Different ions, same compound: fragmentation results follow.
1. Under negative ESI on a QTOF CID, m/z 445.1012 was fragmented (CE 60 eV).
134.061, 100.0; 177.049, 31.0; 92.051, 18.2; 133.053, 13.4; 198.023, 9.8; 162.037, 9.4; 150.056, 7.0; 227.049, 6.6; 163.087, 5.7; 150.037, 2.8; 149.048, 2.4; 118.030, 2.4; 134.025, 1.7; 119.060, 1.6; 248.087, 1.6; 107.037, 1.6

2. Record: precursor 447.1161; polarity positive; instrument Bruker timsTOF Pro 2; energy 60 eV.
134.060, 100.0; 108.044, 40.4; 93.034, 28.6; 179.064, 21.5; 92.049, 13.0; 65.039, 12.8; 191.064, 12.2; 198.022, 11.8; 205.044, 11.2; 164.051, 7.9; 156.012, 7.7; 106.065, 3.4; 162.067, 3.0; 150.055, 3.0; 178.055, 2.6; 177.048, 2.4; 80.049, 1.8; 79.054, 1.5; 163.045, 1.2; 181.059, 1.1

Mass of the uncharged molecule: 446.1085 from 445.1012 as [M-H]-, 446.1088 from 447.1161 as [M+H]+.
1. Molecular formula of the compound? C20H22N4O4S2
2. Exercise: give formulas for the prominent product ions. from the [M+H]+ precursor, 198.022 C8H8NO3S+, 191.064 C10H11N2S+, 179.064 C9H11N2S+, 134.060 C8H8NO+, 92.049 C6H6N+
3. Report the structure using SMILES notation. CC(=O)Nc1ccc(S(=O)(=O)N(C)CC(=O)Nc2nc3c(C)cc(C)cc3s2)cc1
